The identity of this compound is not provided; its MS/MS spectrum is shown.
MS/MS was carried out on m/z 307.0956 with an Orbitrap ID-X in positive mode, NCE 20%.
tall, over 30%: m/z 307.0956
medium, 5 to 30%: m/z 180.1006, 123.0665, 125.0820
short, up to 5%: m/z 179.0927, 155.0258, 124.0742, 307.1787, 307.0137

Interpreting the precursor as [M+H]+ gives M = 307.0956 - 1.0073, i.e. 306.0883 Da.
Accurate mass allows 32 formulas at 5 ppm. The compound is C14H15ClN4O2 (-0.1 ppm, 9 rings plus double bonds).
Identify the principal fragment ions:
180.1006 C8H12N4O+, loss of C6H4ClO
125.0820 C5H9N4+, loss of C9H7ClO2
123.0665 C5H7N4+, loss of C9H9ClO2
The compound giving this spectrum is 2-(3-CHLOROPHENOXY)-1-{5H,6H,7H,8H-[1,2,4]TRIAZOLO[4,3-A]PYRAZIN-7-YL}PROPAN-1-ONE, C14H15ClN4O2, SMILES CC(Oc1cccc(Cl)c1)C(=O)N1CCn2cnnc2C1.
